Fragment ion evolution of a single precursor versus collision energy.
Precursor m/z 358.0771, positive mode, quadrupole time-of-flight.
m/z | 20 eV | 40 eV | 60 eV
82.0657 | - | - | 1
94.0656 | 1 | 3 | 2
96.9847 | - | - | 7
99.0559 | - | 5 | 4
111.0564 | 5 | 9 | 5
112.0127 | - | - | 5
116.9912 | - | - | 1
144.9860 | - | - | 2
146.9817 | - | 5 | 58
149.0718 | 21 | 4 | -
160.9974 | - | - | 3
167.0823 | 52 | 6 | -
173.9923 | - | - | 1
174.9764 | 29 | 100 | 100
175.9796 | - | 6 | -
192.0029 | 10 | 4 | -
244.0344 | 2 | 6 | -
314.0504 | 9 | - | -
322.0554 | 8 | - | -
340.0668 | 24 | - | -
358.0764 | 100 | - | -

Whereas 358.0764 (C15H15ClF2N3O3+) is the most intense fragment under gentle conditions, 174.9764 (C7H2ClF2O+) prevails under harsh ones.
Selected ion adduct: [M+H]+. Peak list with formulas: 340.0668 C15H13ClF2N3O2+; 192.0029 C7H5ClF2NO+; 174.9764 C7H2ClF2O+; 146.9817 C6H2ClF2+. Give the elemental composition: C15H14ClF2N3O3. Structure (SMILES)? Cn1cc(OC2COCC2NC(=O)c2cc(F)c(Cl)cc2F)cn1.
